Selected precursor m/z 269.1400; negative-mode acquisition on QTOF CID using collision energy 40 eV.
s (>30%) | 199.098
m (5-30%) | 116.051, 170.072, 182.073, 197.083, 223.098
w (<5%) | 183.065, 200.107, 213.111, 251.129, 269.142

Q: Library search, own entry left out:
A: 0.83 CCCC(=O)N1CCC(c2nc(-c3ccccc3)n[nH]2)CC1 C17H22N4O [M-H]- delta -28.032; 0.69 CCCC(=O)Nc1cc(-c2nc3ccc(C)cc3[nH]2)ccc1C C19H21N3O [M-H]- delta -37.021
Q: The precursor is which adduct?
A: [M-H]-
Q: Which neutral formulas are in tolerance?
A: C11H23FO6 (-2.2 ppm), C12H24F2O2S (+2.8 ppm), C15H18N4O (-2.9 ppm), C8H23N4O4P (+5.9 ppm); 16 CHNOPSFCl formulas within 10 ppm
Q: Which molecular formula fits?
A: C15H18N4O
Q: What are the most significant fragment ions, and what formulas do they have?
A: 199.098 C11H11N4-; 197.083 C11H9N4-; 182.073 C11H8N3-
Q: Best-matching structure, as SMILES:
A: OC1CCCN(c2cc(Nc3ccccc3)ncn2)C1
